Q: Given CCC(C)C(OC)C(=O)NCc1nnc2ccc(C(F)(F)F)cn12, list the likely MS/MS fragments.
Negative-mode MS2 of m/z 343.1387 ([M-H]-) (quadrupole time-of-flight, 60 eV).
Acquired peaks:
ABUNDANT: [95.0056 116.0257 [C6H2N3-] 119.0052 126.0101 146.0162 [C7HFN3-]]
LESS ABUNDANT: [74.0040 88.0006 89.0147 94.0096 139.0113 166.0202 [C7H2F2N3-] 186.0291 [C7H3F3N3-]]
LOW ABUNDANCE: [65.0158 88.0033 94.0118 114.0152 114.0176 159.0168 161.0306 161.0359]
Collision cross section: 173.8
